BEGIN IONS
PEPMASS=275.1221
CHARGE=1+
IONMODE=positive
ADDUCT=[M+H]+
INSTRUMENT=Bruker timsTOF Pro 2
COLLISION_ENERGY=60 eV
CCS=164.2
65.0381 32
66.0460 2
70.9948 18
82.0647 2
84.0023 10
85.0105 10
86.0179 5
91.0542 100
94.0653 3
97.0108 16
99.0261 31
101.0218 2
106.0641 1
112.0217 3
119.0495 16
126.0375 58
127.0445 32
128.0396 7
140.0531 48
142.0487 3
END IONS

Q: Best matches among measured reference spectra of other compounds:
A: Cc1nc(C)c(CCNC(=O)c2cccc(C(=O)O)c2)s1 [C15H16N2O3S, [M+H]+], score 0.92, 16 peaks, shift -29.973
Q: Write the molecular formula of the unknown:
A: C15H18N2OS
Q: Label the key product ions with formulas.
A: 140.0531 C7H10NS+, 127.0445 C6H9NS+, 126.0375 C6H8NS+, 119.0495 C8H7O+, 112.0217 C5H6NS+, 97.0108 C5H5S+, 94.0653 C6H8N+, 91.0542 C7H7+
Q: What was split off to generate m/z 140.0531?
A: C8H9NO
Q: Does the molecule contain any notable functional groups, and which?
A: amide; benzene ring; thiazole
Q: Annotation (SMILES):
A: c1cc(C(=O)NCCc2sc(C)nc2C)ccc1C
